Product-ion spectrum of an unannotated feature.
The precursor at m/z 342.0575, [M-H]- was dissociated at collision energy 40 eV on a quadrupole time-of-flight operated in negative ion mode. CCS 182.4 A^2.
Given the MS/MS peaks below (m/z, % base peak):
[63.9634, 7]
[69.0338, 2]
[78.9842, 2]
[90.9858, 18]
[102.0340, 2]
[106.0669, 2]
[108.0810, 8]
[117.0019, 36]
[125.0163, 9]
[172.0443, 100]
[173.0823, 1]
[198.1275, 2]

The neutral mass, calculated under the [M-H]- assumption, is 342.0575 + 1.0073 = 343.0648 Da.
Of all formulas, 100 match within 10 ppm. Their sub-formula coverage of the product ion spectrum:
C15H18ClNO4S +0.8 ppm, 100%
C14H18NO5PS +1.3 ppm, 100%
C11H19FNO6PS -2.0 ppm, 100%
C13H17N3O4S2 -3.7 ppm, 99%
C9H19ClN5O3PS +3.8 ppm, 100%
Explained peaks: C15H18ClNO4S ties C14H18NO5PS. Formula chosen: C15H18ClNO4S (+0.8 ppm, RDBE 7).
What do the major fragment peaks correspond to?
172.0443 C7H10NO2S-, loss of C8H7ClO2
125.0163 C7H6Cl-, loss of C8H11NO4S
117.0019 C4H5O2S-, loss of C11H12ClNO2
108.0810 C7H10N-, loss of C8H7ClO4S
90.9858 C2H3O2S-, loss of C13H14ClNO2
Fragmentation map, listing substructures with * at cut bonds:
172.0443 *N(CC=C)C1CCS(=O)(=O)C1
125.0163 *Cc1cc(*)ccc1Cl
117.0019 *C1CCS(=O)(=O)C1
Here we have 4-chloro-3-{[(1,1-dioxo-1lambda6-thiolan-3-yl)(prop-2-en-1-yl)amino]methyl}benzoic acid, C15H18ClNO4S, whose SMILES is C1CC(N(CC=C)Cc2cc(C(=O)O)ccc2Cl)CS1(=O)=O.
